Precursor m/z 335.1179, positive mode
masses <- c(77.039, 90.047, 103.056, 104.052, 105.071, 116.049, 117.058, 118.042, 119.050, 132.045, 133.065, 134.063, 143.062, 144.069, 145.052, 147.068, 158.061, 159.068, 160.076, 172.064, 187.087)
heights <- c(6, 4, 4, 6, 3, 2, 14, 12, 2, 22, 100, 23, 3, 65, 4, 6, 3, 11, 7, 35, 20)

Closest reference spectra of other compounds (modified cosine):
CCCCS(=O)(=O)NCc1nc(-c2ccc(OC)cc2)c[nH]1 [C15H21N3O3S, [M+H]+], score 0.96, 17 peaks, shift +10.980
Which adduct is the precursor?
[M+H]+
Candidate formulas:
C16H24Cl2O3 (+1.1 ppm), C15H18N4O3S (+2.0 ppm), C16H11FN8 (+4.6 ppm), C14H21Cl2FN4 (-6.3 ppm), C15H15FN4O4 (+8.7 ppm); 77 CHNOPSFCl formulas within 10 ppm
Give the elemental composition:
C15H18N4O3S
Propose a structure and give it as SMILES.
n1c(-c2ccc(OC)cc2)c[nH]c1CNS(=O)(=O)CCCC#N
Instrument:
Bruker timsTOF Pro 2
Which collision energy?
60 eV
Collision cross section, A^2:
180.2
